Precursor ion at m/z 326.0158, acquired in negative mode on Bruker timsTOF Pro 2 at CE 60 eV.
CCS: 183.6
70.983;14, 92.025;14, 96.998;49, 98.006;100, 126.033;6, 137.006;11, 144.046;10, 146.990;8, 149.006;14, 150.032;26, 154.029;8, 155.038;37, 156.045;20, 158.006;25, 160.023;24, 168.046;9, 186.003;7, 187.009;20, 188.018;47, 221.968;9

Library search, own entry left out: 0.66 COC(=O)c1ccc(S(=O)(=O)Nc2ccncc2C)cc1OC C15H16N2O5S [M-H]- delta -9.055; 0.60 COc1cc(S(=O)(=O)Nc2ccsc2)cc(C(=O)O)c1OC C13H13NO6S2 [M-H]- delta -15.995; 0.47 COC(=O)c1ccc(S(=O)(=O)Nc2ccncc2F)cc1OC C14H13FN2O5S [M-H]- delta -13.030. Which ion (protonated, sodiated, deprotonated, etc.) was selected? [M-H]-. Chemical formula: C13H13NO5S2. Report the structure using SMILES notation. COC(=O)c1ccc(S(=O)(=O)Nc2ccsc2)cc1OC.
